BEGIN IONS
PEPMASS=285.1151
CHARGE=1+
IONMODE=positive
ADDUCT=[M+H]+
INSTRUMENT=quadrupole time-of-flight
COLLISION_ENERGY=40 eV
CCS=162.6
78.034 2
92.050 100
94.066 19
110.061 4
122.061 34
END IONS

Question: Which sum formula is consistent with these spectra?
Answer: C15H13FN4O
Question: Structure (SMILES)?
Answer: COc1ncccc1CNc1ncnc2c(F)cccc12
Question: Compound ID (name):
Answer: 8-fluoro-N-[(2-methoxypyridin-3-yl)methyl]quinazolin-4-amine
